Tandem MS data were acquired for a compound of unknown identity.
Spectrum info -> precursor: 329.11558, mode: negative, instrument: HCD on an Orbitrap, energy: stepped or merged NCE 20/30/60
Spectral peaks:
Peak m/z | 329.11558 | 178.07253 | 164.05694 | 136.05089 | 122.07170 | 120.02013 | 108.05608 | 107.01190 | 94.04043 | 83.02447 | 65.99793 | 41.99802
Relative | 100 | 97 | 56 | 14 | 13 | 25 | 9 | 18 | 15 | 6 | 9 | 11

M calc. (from [M-H]-): 329.11558 + 1.0073 = 330.1229 Da
Got 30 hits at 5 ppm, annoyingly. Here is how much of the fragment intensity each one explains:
C18H14N6O -0.2 ppm, 91%
C10H16ClFN10 -1.0 ppm, 58%
C10H18N8O3S +1.8 ppm, 91%
C8H20F2N8S2 +2.5 ppm, 49%
C15H15FN6O2 -3.6 ppm, 91%
Both C15H15FN6O2 and C18H14N6O account for the product ions equally. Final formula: C15H15FN6O2 (-3.6 ppm, RDBE 11).
Reading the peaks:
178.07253 C7H8N5O-, loss of C8H6FNO
164.05694 C6H6N5O-, loss of C9H8FNO
41.99802 CNO-, loss of C14H14FN5O; cyanate
Taken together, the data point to n1cn(CC(=O)NCc2ccc(F)cc2)c(=O)c2nnn(CC)c12 (C15H15FN6O2).
